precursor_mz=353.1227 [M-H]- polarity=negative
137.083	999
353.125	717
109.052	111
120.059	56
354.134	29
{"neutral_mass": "354.1304", "formula": "C16H17F3N4O2", "fragments": "137.083 C6H9N4-; 109.052 C4H5N4-", "smiles": "O=C(Cc1cccc(OCC(F)(F)F)c1)NC1(c2nnc[nH]2)CCC1", "instrument": "Bruker timsTOF Pro 2", "collision_energy": "20 eV", "ccs": "184.6"}
